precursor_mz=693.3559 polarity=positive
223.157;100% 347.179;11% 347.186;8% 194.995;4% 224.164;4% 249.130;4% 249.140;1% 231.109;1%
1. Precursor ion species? [2M+H]+
2. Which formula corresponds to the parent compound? C16H22N6O3
3. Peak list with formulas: 223.157 C11H19N4O+
4. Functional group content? amide; methoxy; pyrrolidine; pyrazole; pyrimidine
5. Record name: 5-methoxy-N-{[(2R,4R)-4-methoxy-1-(pyrimidin-4-yl)pyrrolidin-2-yl]methyl}-1-methyl-1H-pyrazole-4-carboxamide
6. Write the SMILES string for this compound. COc1c(C(=O)NCC2CC(OC)CN2c2ccncn2)cnn1C
7. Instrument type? Bruker timsTOF Pro 2
8. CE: 60 eV
9. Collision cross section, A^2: 236.2
